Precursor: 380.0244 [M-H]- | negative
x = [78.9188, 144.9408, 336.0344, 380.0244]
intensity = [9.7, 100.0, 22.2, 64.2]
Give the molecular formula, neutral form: C15H16BrN3O4. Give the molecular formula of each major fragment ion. 336.0344 C14H15BrN3O2-, 144.9408 C3H2BrN2-, 78.9188 Br-. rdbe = 9. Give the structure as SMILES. O=C(O)C1CCCCN1C(=O)c1ccc(Cn2cc(Br)cn2)o1. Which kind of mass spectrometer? Bruker timsTOF Pro 2. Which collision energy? 20/40/60 eV combined. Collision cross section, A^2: 183.1.
